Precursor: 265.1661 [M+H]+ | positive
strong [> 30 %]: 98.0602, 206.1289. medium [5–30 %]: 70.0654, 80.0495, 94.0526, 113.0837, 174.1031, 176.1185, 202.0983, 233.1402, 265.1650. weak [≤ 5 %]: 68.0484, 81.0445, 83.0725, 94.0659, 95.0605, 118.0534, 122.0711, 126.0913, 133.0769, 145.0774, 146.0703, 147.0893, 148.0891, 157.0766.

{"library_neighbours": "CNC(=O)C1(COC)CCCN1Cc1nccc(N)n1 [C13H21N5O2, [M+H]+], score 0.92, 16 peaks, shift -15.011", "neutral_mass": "264.1586", "formula": "C13H20N4O2", "fragments": "233.1402 C12H17N4O+, 206.1289 C11H16N3O+, 174.1031 C10H12N3+, 98.0602 C5H8NO+, 80.0495 C5H6N+", "neutral_losses": "CH4O (methanol) to 233.1402", "diagnostic_ions": "70.0654 = pyrrolinium (proline/pyrrolidine immonium)", "smiles": "CNC(=O)C1(COC)CCCN1Cc1ncccn1", "name": "2-(methoxymethyl)-N-methyl-1-[(pyrimidin-2-yl)methyl]pyrrolidine-2-carboxamide", "instrument": "Bruker timsTOF Pro 2", "collision_energy": "20/40/60 eV combined", "ccs": "157.9"}
